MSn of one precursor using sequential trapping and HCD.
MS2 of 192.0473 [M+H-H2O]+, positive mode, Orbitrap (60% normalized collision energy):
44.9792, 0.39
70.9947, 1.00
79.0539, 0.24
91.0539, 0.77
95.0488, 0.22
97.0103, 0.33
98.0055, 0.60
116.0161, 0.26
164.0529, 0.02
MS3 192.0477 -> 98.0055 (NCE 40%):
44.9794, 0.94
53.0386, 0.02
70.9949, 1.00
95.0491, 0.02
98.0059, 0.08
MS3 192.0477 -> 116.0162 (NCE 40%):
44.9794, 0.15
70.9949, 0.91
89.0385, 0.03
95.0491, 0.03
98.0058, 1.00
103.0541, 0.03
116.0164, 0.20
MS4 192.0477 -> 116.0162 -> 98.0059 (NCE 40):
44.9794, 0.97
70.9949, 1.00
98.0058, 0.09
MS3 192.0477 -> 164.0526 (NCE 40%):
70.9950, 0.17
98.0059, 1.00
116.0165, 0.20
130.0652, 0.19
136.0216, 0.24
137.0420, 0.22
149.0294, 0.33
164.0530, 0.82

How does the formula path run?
C10H10NOS+ -(C6H6O)-> C4H4NS+
C10H10NOS+ -(CO)-> C9H10NS+
1. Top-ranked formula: C10H11NO2S
2. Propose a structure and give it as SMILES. O=C(O)C1C2CCC1(c1cscn1)C2
